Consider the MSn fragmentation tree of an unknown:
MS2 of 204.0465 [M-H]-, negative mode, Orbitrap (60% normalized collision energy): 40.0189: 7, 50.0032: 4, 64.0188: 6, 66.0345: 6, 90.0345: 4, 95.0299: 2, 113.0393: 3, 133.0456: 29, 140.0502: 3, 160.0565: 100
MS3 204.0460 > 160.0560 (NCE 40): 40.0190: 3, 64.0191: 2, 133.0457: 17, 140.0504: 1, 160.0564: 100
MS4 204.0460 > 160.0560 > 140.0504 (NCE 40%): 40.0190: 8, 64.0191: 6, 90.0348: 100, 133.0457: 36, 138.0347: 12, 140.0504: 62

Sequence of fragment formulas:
C11H7FNO2- -(CO2)-> C10H7FN- -(FH)-> C10H6N-
Formula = C11H8FNO2
Smiles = O=C(O)c1c[nH]cc1-c1ccc(F)cc1
